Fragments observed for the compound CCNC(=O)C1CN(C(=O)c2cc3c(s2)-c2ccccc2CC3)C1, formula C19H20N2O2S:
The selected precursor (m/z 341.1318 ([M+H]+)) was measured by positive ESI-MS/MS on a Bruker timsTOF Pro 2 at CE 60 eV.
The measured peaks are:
**LARGE, > 30 %** 141.070	152.063	213.038
**MEDIUM, 5–30 %** 115.055	184.034	185.042
